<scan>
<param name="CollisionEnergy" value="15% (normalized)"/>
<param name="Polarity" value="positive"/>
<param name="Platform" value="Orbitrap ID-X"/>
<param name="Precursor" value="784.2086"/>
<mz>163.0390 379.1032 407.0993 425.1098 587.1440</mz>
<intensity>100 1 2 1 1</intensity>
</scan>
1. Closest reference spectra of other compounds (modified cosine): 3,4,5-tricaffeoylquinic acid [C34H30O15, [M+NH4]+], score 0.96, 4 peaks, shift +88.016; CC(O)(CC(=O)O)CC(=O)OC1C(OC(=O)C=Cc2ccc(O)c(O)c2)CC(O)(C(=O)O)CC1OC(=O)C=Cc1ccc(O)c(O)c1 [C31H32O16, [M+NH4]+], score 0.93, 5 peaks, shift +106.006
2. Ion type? [M+NH4]+
3. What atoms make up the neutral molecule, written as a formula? C37H34O18
4. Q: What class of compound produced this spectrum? Hexacarboxylic acids and derivatives
5. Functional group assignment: carboxylic acid, ester, phenol, benzene ring
6. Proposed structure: CC(C)C(=O)OC(C(=O)O)C(OC(=O)C=Cc1ccc(O)c(O)c1)C(OC(=O)C=Cc1ccc(O)c(O)c1)C(OC(=O)C=Cc1ccc(O)c(O)c1)C(=O)O
7. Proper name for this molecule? 2,3,4-tris[[(E)-3-(3,4-dihydroxyphenyl)prop-2-enoyl]oxy]-5-(2-methylpropanoyloxy)hexanedioic acid
